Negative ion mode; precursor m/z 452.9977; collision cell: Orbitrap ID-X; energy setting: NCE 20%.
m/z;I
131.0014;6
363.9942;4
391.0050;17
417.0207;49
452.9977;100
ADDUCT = [M-H]-
FORMULA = C18H15ClN2O6S2
PRECURSOR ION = C18H14ClN2O6S2-
FRAGMENTS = 417.0207 C18H13N2O6S2-, 131.0014 C4H4ClN2O-
RDBE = 12
NAME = Sitaxsentan
SMILES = o1nc(C)c(Cl)c1NS(=O)(=O)c1ccsc1C(=O)Cc1cc2c(cc1C)OCO2
